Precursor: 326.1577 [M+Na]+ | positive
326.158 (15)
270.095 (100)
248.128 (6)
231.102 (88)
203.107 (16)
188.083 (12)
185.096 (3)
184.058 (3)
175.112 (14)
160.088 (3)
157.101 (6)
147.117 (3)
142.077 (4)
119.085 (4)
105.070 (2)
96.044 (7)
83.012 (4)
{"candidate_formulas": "C10H22ClN9 (-0.6 ppm), C10H21F4N5O (+0.8 ppm), C14H25NO6 (+1.0 ppm), C12H25ClF3N3 (-1.4 ppm); 8 CHNOPSFCl formulas within 5 ppm", "formula": "C14H25NO6", "fragments": "270.095 C10H17NNaO6+, 96.044 C5H6NO+, 83.012 C4H3O2+", "neutral_losses": "C4H8 (butene) to 270.095", "smiles": "C(CC(NC(=O)OC(C)C)C(=O)OC(C)(C)C)C(=O)OC", "instrument": "Orbitrap ID-X", "collision_energy": "NCE 15/20/60 merged"}
